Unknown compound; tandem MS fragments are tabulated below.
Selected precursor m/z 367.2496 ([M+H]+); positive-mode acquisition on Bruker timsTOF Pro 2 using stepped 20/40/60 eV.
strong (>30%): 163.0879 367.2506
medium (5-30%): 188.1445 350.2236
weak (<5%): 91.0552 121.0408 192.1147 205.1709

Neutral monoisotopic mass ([M+H]+): 367.2496 - 1.0073 = 366.2423 Da
How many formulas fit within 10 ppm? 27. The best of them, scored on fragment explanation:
C22H30N4O +1.0 ppm, 100%
C19H31FN4O2 -2.1 ppm, 100%
C20H35N2O2P -3.5 ppm, 100%
Coverage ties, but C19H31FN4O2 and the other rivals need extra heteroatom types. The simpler C22H30N4O is right (+1.0 ppm; RDBE 10).
Formulas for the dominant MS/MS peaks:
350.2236 C22H28N3O+, loss of ammonia (H3N)
188.1445 C13H18N+, loss of C9H13N3O
163.0879 C9H11N2O+, loss of C13H20N2
121.0408 C6H5N2O+, loss of C16H26N2
Likely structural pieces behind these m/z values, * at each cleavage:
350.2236 *CC(c1ccccc1)C1CCN(C(=O)c2[nH]nc3c2CC(C)CC3)CC1
163.0879 *C(=O)c1[nH]nc2c1CC(C)CC2
The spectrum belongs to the C22H30N4O compound CC1CCc2n[nH]c(C(=O)N3CCC(C(CN)c4ccccc4)CC3)c2C1.
